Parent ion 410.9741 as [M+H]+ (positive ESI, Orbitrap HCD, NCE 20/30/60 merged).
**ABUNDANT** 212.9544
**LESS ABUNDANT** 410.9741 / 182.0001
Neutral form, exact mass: 409.9669
What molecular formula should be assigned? C16H12BrClN2O4
In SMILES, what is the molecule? COc1ccc(Br)cc1C(=O)NN=Cc1cc2c(cc1Cl)OCO2
